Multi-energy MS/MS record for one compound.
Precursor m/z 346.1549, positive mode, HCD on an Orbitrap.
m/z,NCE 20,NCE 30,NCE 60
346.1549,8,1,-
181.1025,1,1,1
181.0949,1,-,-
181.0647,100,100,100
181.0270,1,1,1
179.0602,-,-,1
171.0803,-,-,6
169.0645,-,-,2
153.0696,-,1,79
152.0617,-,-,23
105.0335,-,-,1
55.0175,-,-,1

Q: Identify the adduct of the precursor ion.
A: [M+H]+
Q: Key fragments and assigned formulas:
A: 181.0647 C13H9O+; 153.0696 C12H9+; 152.0617 C12H8+
Q: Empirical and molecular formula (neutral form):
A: C21H19N3O2
Q: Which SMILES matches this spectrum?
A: O=C(c1ccc(-c2ccccc2)cc1)N1CC(c2nc(C3CC3)no2)C1
